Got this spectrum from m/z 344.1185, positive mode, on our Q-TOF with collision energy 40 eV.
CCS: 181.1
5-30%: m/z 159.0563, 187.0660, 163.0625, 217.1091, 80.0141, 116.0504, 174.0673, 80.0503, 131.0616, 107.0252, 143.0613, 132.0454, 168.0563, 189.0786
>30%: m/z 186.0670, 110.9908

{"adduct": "[M+H]+", "neutral_mass": "343.1103", "precursor_ion": "C16H18N5O2S+", "formula": "C16H17N5O2S", "groups": "amide, aniline nitrogen, piperidine, thiophene, pyrimidine", "smiles": "Cc1noc2ncnc(N3CCC(NC(=O)c4ccsc4)CC3)c12"}
